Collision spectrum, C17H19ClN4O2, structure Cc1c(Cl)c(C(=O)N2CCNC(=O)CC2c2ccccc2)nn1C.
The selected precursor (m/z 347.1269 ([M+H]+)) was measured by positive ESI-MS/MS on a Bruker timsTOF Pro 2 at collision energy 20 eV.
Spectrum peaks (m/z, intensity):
347.132(17) "C17H20ClN4O2+", 217.083(26), 200.060(67) "C8H11ClN3O+", 199.079(14), 199.075(100), 175.097(16), 131.048(35), 103.053(29)
Ion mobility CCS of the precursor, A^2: 188.9
